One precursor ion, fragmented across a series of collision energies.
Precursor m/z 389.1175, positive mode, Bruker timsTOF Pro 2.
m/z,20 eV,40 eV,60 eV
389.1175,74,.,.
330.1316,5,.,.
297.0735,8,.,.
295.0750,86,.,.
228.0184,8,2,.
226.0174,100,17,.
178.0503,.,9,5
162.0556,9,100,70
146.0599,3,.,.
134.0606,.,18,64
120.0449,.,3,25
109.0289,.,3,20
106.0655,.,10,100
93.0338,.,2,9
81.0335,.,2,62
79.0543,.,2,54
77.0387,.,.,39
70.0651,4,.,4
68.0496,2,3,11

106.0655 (C7H8N+) becomes the base peak at high energy, while 226.0174 (C9H8NO4S+) holds that role at low energy.
{"adduct": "[M+H]+", "fragments": "295.0750 C13H15N2O4S+, 226.0174 C9H8NO4S+, 162.0556 C9H8NO2+, 134.0606 C8H8NO+, 120.0449 C7H6NO+, 106.0655 C7H8N+, 79.0543 C6H7+, 77.0387 C6H5+", "formula": "C19H20N2O5S", "smiles": "O=C1NCCOc2ccc(S(=O)(=O)N3CCC(Oc4ccccc4)C3)cc21"}
